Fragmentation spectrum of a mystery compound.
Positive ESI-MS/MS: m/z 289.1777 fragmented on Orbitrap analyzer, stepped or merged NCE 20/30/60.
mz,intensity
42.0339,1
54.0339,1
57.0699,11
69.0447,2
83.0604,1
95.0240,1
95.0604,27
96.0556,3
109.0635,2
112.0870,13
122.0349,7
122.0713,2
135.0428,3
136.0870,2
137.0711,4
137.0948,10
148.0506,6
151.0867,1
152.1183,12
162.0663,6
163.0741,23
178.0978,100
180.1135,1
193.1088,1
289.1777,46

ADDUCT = [M+H]+
FORMULA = C14H20N6O
SMILES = c1(NC(=O)NCc2cnn(C)c2)cnc(C(C)(C)C)nc1
